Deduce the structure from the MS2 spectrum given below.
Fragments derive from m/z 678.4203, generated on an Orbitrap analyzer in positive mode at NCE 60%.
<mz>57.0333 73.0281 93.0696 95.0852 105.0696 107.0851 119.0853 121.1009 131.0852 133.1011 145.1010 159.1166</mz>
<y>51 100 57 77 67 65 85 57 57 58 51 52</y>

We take [M+NH4]+, so the intact neutral weighs 678.4203 - 18.0338 = 660.3865 Da.
Filtering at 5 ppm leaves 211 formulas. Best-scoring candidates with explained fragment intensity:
C32H57ClN4O8 0.0 ppm, 100%
C31H57N4O9P +0.2 ppm, 100%
C34H48N10O4 +0.7 ppm, 100%
C37H56O10 -1.3 ppm, 100%
Candidate C37H56O10 preferred (-1.3 ppm, RDBE 10); candidates such as C34H48N10O4 achieve the same coverage only with more heteroatom kinds.
Subformula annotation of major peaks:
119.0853 C9H11+, loss of C28H49NO10
107.0851 C8H11+, loss of C29H49NO10
105.0696 C8H9+, loss of C29H51NO10
95.0852 C7H11+, loss of C30H49NO10
73.0281 C3H5O2+, loss of C34H55NO8
What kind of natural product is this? Terpenoids > Triterpenoids
Structure: CC(=O)OC1CC23CC24CCC(OC2OCC(O)C(O)C2O)C(C)(C)C4CCC3C2(C)CC3OC4(CC(C)C3C12C)OCC1(C)OC14 (C37H56O10).
